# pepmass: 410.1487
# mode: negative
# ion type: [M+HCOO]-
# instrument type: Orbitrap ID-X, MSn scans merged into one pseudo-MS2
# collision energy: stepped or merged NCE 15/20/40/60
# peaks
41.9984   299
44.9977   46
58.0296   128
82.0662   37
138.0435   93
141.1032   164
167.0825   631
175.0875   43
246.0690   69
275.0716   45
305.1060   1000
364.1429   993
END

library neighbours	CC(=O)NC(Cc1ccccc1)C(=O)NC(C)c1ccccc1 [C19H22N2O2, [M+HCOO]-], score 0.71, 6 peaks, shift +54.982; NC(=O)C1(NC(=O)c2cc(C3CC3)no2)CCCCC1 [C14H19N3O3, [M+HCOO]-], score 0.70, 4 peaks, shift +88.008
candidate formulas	C18H24ClN3O3 (-0.3 ppm), C9H26ClFN7O3P (-0.6 ppm), C13H21F2N5O5 (-1.6 ppm), C13H27ClF3N3OS (-2.9 ppm), C19H19N5O3 (+4.7 ppm); 35 CHNOPSFCl formulas within 5 ppm
formula	C18H24ClN3O3
fragments	364.1429 C18H23ClN3O3-, 305.1060 C16H18ClN2O2-, 167.0825 C8H11N2O2-, 141.1032 C7H13N2O-, 41.9984 CNO-
neutral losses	CH2O2 (formic acid from the adduct) to 364.1429
rdbe	8
groups	amide, benzene ring, aryl chloride
smiles	CNC(=O)C1(NC(=O)CC(NC(C)=O)c2ccc(Cl)cc2)CCCC1
